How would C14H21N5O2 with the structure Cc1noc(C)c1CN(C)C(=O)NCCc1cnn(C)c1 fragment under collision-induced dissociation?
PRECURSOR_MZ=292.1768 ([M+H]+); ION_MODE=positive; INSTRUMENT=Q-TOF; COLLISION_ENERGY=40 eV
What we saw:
TALL: m/z 109.0771 / 152.0825
MEDIUM: m/z 110.0608
